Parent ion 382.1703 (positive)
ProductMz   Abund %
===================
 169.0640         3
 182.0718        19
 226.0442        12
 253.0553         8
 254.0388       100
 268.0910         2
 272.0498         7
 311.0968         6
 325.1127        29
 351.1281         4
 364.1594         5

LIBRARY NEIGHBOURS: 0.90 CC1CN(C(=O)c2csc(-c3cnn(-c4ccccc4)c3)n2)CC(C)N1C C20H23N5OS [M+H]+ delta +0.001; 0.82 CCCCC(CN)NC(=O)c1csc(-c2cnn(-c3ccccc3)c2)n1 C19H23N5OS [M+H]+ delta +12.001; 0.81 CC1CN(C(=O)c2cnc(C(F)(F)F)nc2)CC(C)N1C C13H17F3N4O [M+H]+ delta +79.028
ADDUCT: [M+H]+
NEUTRAL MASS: 381.1623
CANDIDATE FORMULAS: C17H30ClFNO3P (-1.5 ppm), C20H23N5OS (+1.8 ppm), C14H25F2N5O3S (-4.2 ppm), C9H20F5N9O2 (-7.8 ppm), C13H28N5O4PS (+8.0 ppm); 78 CHNOPSFCl formulas within 10 ppm
FORMULA: C20H23N5OS
FRAGMENTS: 325.1127 C17H17N4OS+; 311.0968 C16H15N4OS+; 254.0388 C13H8N3OS+; 253.0553 C13H9N4S+; 226.0442 C12H8N3S+
SMILES: CC1CN(C(=O)c2csc(-c3cnn(-c4ccccc4)c3)n2)C(C)CN1C
INSTRUMENT: Bruker timsTOF Pro 2
COLLISION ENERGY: 40 eV
CCS: 197.3
